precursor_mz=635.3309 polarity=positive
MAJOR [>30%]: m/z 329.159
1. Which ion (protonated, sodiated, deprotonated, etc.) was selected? [2M+Na]+
2. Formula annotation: C15H22N4O3
3. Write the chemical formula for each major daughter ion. 329.159 C15H22N4NaO3+
4. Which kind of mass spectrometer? Bruker timsTOF Pro 2
5. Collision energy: 20 eV
6. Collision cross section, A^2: 242.9
